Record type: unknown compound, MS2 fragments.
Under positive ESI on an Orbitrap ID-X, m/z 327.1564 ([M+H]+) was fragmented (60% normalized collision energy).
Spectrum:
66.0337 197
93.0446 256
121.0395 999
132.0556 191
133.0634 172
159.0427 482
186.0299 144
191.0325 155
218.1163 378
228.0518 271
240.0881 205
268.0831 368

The [M+H]+ assignment implies a neutral mass of 327.1564 - 1.0073 = 326.1491 Da.
Only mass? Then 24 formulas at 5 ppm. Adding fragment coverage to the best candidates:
C16H18N6O2 0.0 ppm, 96%
C11H19ClN10 +2.6 ppm, 70%
C13H19FN6O3 -3.5 ppm, 74%
Fragment-based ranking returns C16H18N6O2; error = 0.0 ppm, RDBE = 11.
My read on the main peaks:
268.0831 C13H10N5O2+, loss of C3H9N
240.0881 C12H10N5O+, loss of C4H9NO
228.0518 C10H6N5O2+, loss of C6H13N
159.0427 C8H5N3O+, loss of C8H14N3O
93.0446 C5H5N2+, loss of C11H14N4O2
Rough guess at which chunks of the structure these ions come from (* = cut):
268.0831 *C(=O)Cc1nnc2cc(-c3nc(C4CC4)no3)ccn12
240.0881 *Cc1nnc2cc(-c3nc(C4CC4)no3)ccn12
228.0518 *C(=O)Cc1nnc2cc(-c3nc(*)no3)ccn12
159.0427 *C(=O)Cc1nnc2cc(*)ccn12
Pretty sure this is 2-[7-(3-CYCLOPROPYL-1,2,4-OXADIAZOL-5-YL)-[1,2,4]TRIAZOLO[4,3-A]PYRIDIN-3-YL]-N-(PROPAN-2-YL)ACETAMIDE, C16H18N6O2, SMILES C1CC1c1noc(-c2ccn3c(CC(=O)NC(C)C)nnc3c2)n1.
